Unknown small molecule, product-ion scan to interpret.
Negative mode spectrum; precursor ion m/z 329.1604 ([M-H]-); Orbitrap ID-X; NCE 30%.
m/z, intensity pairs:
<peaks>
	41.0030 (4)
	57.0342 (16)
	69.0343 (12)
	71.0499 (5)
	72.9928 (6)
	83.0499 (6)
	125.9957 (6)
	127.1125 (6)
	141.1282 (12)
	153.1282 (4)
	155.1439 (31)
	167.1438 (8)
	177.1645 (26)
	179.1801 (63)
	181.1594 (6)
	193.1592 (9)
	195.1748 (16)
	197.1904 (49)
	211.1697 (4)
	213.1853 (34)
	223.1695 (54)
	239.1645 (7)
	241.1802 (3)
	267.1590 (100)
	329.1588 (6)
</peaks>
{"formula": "C16H26O7", "name": "4-decyl-3-hydroxy-5-oxooxolane-2,3-dicarboxylic acid", "smiles": "C1(CCCCCCCCCC)C(=O)OC(C(=O)O)C1(O)C(=O)O"}
